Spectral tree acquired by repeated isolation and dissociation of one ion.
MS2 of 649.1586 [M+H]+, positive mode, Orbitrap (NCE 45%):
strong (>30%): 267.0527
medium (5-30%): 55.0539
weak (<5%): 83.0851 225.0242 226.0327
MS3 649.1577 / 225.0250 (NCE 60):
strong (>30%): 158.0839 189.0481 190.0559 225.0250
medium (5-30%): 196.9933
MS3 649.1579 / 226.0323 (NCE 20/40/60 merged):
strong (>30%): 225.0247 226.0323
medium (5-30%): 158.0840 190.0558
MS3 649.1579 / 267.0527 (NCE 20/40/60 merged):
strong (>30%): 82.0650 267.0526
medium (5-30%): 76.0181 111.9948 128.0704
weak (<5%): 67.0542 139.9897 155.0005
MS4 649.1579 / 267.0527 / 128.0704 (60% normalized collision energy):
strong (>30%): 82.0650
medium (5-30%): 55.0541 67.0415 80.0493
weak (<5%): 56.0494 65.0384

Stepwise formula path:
C29H35Cl2N6O3S2+, minus C17H23ClN4S2 gives C12H12ClN2O3+, minus C6H2ClNO gives C6H10NO2+
Question: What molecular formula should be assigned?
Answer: C29H34Cl2N6O3S2
Question: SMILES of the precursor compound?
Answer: O=C(Nc1nc(-c2cc(Cl)cs2)c(N2CCN(C3CCCCC3)CC2)s1)c1cnc(N2CCC(C(=O)O)CC2)c(Cl)c1
Question: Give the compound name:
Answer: Avatrombopag
